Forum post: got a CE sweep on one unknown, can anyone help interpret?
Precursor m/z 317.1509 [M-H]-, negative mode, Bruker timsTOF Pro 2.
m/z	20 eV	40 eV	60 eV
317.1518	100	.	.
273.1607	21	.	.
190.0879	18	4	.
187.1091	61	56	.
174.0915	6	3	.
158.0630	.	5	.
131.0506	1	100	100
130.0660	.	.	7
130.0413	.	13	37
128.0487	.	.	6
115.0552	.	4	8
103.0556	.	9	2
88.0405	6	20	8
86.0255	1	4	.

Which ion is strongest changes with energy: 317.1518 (C17H21N2O4-) at the low end, 131.0506 (C9H7O-) at the high end.
Q: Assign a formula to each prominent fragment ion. 273.1607 C16H21N2O2-, 190.0879 C11H12NO2-, 187.1091 C8H15N2O3-, 131.0506 C9H7O-, 130.0413 C9H6O-, 88.0405 C3H6NO2-
Q: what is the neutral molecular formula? C17H22N2O4
Predicted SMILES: c1cccc2c1CC2C(=O)N1CCOC(CN(C)CC(=O)O)C1
Compound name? 2-{[(4-{bicyclo[4.2.0]octa-1,3,5-triene-7-carbonyl}morpholin-2-yl)methyl](methyl)amino}acetic acid
